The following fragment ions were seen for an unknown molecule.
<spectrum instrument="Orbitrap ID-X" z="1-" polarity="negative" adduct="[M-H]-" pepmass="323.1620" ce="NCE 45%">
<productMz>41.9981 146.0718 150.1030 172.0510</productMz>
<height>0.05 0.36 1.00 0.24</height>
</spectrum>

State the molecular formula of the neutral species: C17H20N6O. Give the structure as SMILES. Cc1cc(NC(=O)N2CCCC(c3cn[nH]c3)C2)cn2ccnc12.
